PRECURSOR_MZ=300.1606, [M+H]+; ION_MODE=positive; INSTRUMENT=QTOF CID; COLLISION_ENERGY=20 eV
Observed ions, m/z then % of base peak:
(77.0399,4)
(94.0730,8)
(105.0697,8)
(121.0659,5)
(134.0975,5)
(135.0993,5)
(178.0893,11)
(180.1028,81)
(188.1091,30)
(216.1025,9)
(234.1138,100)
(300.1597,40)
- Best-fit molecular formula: C18H21NO3
- rdbe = 9
- functional_groups: carboxylic acid; amide; benzene ring
- Propose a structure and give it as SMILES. O=C(O)CN(CCc1ccccc1)C(=O)C1CC2C=CC1C2
